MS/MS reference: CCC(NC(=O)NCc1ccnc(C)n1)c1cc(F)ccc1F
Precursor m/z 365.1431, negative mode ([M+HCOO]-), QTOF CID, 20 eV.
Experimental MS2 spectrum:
[122.0714,9] C6H8N3-
[148.0506,7] C7H6N3O-
[162.0728,5] C10H9FN-
[191.0606,2]
[205.1101,5]
[256.1267,35]
[299.1317,45] C16H16FN4O-
[319.1389,100] C16H17F2N4O-
CCS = 188.5
